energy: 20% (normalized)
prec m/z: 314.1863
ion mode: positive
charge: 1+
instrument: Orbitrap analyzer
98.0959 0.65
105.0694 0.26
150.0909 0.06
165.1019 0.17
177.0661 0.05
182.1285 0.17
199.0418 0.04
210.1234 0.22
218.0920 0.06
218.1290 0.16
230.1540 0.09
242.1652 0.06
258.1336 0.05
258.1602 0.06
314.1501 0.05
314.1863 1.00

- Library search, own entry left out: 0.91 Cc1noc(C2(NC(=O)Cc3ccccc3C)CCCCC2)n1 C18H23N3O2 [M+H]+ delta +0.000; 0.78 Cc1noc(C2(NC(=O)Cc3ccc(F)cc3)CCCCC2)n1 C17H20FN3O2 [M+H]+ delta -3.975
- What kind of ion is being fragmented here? [M+H]+
- Which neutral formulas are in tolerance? C18H23N3O2 (0.0 ppm), C8H21F2N9O2 (+1.3 ppm), C11H20FN9O (+4.9 ppm); 13 CHNOPSFCl formulas within 5 ppm
- Predicted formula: C18H23N3O2
- Calculated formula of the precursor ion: C18H24N3O2+
- Give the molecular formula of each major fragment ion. 258.1602 C15H20N3O+, 218.1290 C12H16N3O+, 98.0959 C6H12N+
- functional_groups: ester; benzene ring; pyrimidine
- Assigned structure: CCOC(=O)c1nc(NC2CCCCCC2)c2ccccc2n1
